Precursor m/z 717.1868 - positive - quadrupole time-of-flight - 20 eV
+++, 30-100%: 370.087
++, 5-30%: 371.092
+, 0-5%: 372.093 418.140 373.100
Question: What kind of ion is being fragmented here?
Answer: [2M+Na]+
Question: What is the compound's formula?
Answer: C15H16F3NO5
Question: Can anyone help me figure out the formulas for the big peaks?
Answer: 370.087 C15H16F3NNaO5+
